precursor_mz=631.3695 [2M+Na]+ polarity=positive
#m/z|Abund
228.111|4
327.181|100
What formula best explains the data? C16H24N4O2
Molecular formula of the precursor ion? C32H48N8NaO4+
Elucidated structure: n1c(N2CCCC(O)(C(=O)N3CCCC3)C2)ncc(C)c1C
Q: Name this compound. 1-(4,5-dimethylpyrimidin-2-yl)-3-(pyrrolidine-1-carbonyl)piperidin-3-ol
Instrument: Bruker timsTOF Pro 2
CE: 20/40/60 eV combined
CCS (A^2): 244.3
